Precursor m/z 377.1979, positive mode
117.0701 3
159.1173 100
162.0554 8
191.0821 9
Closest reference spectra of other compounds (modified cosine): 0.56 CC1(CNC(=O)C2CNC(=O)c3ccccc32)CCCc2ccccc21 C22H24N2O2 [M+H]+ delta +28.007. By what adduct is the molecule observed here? [M+H]+. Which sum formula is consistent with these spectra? C22H24N4O2. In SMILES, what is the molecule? CC(NC(=O)CCn1nnc2ccccc2c1=O)c1ccc2c(c1)CCCC2. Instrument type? Bruker timsTOF Pro 2. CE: 20 eV. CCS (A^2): 195.5.
